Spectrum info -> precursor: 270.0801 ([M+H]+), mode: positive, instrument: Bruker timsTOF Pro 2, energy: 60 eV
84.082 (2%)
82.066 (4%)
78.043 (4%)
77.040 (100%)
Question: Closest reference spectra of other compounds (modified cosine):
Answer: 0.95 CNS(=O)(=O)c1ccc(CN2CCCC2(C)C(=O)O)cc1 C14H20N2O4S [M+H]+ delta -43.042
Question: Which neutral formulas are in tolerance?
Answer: C11H13FN3O2P (-0.4 ppm), C12H15NO4S (+2.4 ppm), C10H17F2NOS2 (+3.2 ppm), C13H8FN5O (+5.7 ppm), C10H12FN5OS (-6.8 ppm); 22 CHNOPSFCl formulas within 10 ppm
Question: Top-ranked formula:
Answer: C12H15NO4S
Question: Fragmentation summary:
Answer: 82.066 C5H8N+, 77.040 C6H5+
Question: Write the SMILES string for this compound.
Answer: O=C(O)C1CCCN(S(=O)(=O)c2ccccc2)C1
